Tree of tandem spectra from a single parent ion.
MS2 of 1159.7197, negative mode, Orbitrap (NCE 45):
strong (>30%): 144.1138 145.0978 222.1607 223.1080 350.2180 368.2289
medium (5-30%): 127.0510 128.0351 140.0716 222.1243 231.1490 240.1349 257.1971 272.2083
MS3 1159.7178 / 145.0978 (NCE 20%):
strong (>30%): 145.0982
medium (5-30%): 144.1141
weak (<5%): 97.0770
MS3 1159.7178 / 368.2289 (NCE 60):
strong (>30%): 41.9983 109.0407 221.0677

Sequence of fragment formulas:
C55H95N14O13-, minus C49H82N12O11 gives C6H13N2O2-
- Adduct: [M-H]-
- Formula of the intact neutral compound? C55H96N14O13
- Tentative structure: CCC(C)C(NC(=O)C(CCC(=O)O)NC(=O)C(NC(=O)C(CCC(N)=O)NC(=O)C(N)CCCCN)C(C)CC)C(=O)NC(CCCCN)C(=O)NC(CCCCN)C(=O)NC(Cc1ccccc1)C(=O)NC(CCCCN)C(=O)O
- Putative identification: Gap19
